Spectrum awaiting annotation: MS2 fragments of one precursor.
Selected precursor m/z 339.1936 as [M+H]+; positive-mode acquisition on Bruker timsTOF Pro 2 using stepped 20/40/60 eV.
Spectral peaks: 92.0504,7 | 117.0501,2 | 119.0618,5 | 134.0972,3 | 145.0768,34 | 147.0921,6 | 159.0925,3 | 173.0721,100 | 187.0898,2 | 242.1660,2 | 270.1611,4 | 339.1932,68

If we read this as [M+H]+, the neutral should be 339.1936 - 1.0073 = 338.1863 Da.
Searched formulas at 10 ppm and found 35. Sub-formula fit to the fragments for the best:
C15H23FN6O2 -1.0 ppm, 99%
C18H22N6O +2.4 ppm, 99%
C16H27N4O2P -2.5 ppm, 96%
C15H26N6OS -7.6 ppm, 98%
Tied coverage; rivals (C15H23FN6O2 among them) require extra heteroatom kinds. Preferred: C18H22N6O, +2.4 ppm, RDBE 11.
Assign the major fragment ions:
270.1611 C16H20N3O+, loss of C2H3N3
173.0721 C10H9N2O+, loss of C8H14N4
147.0921 C9H11N2+, loss of C9H12N4O
145.0768 C9H9N2+, loss of C9H14N4O
119.0618 C7H7N2+, loss of C11H16N4O
Q: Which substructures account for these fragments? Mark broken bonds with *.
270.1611 *CC1CCCN(Cc2cc(=O)n3c(C)cccc3n2)C1
173.0721 *Cc1cc(=O)n2c(C)cccc2n1
Candidate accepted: Cc1cccc2nc(CN3CCCC(Cn4ccnn4)C3)cc(=O)n12, C18H22N6O.
